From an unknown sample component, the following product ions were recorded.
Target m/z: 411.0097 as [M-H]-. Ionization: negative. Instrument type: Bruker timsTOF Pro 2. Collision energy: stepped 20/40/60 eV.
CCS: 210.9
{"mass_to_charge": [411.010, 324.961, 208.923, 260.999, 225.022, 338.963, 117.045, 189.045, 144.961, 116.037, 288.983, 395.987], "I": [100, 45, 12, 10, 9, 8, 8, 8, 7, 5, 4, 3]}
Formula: C16H14Cl2N4O3S
Groups: aniline nitrogen; sulfonamide; benzene ring; aryl chloride
Smiles: CN(C)c1nnc(-c2ccc(NS(=O)(=O)c3ccc(Cl)cc3Cl)cc2)o1
